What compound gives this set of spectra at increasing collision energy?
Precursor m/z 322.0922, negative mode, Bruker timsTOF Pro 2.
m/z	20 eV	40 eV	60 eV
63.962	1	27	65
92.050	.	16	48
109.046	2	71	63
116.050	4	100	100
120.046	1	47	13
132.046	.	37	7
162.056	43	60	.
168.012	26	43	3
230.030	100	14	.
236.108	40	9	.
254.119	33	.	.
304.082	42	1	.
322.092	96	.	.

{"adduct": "[M-H]-", "fragments": "304.082 C16H15FNO2S-, 230.030 C9H9FNO3S-, 168.012 C7H6NO2S-, 109.046 C7H6F-, 63.962 O2S-", "formula": "C16H18FNO3S", "smiles": "O=S(=O)(Cc1ccccc1F)NCC(O)Cc1ccccc1", "name": "1-(2-fluorophenyl)-N-(2-hydroxy-3-phenylpropyl)methanesulfonamide"}
